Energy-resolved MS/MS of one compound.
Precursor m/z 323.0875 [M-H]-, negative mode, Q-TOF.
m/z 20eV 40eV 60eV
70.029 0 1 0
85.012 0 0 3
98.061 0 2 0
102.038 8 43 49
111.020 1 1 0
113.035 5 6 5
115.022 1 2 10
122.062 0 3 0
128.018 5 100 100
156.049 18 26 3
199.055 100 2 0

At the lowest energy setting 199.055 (C8H11N2O2S-) is the base peak; at the highest, 128.018 (C5H6NOS-) is.
Q: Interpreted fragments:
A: 199.055 C8H11N2O2S-, 156.049 C7H10NOS-, 128.018 C5H6NOS-, 102.038 C4H8NS-
Q: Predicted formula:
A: C15H17FN2O3S
Q: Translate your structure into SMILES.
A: Cc1sc(=O)n(CCC(=O)NCc2ccc(O)c(F)c2)c1C
